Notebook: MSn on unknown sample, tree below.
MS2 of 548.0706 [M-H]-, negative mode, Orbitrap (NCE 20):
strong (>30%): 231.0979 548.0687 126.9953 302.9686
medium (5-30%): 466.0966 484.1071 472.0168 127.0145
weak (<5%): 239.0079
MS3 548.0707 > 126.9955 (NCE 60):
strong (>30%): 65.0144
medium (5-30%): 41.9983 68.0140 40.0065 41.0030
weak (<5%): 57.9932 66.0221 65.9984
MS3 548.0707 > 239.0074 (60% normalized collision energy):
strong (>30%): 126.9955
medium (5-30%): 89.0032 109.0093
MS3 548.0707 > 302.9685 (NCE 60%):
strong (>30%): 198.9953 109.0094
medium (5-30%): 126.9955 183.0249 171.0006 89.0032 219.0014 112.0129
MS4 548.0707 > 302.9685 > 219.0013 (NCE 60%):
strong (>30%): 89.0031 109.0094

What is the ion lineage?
C21H21ClF2N3O8S- -(C15H17F2N3O7S)-> C6H4ClO-
FORMULA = C21H22ClF2N3O8S
SMILES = COCCOC(=O)N1CCN(S(=O)(=O)c2cc(F)c(Oc3ccc(Cl)cc3)c(F)c2)C(C(=O)NO)C1
